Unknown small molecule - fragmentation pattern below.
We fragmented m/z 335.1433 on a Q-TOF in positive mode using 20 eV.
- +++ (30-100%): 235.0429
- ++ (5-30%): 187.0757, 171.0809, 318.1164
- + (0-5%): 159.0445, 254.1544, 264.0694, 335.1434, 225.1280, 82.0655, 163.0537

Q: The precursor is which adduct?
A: [M+H]+
Q: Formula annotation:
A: C17H22N2O3S
Q: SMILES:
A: CCOc1ccc(S(=O)(=O)NCC(N)C2CC2)c2ccccc12
